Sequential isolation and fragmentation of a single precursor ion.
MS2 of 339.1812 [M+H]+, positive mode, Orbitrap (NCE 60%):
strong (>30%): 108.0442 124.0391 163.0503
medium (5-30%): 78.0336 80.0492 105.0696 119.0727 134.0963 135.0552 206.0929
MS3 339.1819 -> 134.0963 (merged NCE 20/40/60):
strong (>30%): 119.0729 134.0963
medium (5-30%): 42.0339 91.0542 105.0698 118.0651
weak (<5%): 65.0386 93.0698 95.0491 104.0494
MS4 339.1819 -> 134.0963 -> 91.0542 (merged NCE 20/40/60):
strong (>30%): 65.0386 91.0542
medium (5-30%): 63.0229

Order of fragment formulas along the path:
C19H23N4O2+ -(C10H11N3O2)-> C9H12N+ -(C2H5N)-> C7H7+
FORMULA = C19H22N4O2
SMILES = CNC(=O)c1ccc(C(=O)N2CCN(C)CC2c2ccccc2)cn1
